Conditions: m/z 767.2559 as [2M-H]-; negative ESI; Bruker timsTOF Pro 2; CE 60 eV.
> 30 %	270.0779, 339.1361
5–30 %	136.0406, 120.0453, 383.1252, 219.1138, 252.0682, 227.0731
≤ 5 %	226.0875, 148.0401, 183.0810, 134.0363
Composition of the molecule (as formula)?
C20H20N2O6
Annotation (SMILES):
NC(=O)c1ccccc1OCc1cccc(C(=O)N2CCOCC2C(=O)O)c1
